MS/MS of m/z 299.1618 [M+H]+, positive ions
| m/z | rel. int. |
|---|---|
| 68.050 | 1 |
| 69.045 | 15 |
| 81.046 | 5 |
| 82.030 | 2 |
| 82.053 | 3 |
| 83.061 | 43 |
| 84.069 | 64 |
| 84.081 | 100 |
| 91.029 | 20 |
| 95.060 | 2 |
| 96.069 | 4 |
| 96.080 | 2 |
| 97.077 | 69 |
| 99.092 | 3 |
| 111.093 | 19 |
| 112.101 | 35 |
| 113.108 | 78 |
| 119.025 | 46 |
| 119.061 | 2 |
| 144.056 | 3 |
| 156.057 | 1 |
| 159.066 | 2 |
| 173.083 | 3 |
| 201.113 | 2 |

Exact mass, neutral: 298.1542. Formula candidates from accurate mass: C13H27ClO5 (-0.6 ppm), C15H18N6O (+1.1 ppm), C20H20F2 (+4.1 ppm); 27 CHNOPSFCl formulas within 10 ppm. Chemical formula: C15H18N6O. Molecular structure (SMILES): CCN1CCN(C(=O)c2cc(C#N)c[nH]2)CC1c1ncc[nH]1. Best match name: 5-[4-ethyl-3-(1H-imidazol-2-yl)piperazine-1-carbonyl]-1H-pyrrole-3-carbonitrile. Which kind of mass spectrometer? Bruker timsTOF Pro 2. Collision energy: 60 eV. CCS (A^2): 174.4.
